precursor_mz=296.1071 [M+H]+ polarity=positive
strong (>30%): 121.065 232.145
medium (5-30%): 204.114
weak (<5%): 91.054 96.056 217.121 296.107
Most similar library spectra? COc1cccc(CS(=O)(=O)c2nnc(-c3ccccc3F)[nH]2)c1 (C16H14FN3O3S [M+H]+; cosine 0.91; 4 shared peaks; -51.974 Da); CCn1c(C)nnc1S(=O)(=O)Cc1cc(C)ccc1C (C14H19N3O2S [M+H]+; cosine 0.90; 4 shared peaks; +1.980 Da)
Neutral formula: C13H17N3O3S
Which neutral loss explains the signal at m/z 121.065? C5H9N3O2S
Substructures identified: sulfone, methoxy, benzene ring
Suggested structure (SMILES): CCn1c(C)nnc1S(=O)(=O)Cc1cccc(OC)c1
Instrument: Bruker timsTOF Pro 2
CE: 20 eV
CCS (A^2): 158.9
